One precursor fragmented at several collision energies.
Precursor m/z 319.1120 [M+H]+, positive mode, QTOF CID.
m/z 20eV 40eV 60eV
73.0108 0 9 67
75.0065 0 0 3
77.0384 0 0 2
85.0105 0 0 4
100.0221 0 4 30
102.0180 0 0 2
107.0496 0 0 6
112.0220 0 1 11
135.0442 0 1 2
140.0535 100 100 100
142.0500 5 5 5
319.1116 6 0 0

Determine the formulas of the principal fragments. 140.0535 C7H10NS+, 100.0221 C4H6NS+. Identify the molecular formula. C16H18N2O3S. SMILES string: Cc1cnc(C(C)(C)NC(=O)Cc2ccc(C(=O)O)cc2)s1. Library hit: 4-({[2-(5-methyl-1,3-thiazol-2-yl)propan-2-yl]carbamoyl}methyl)benzoic acid.
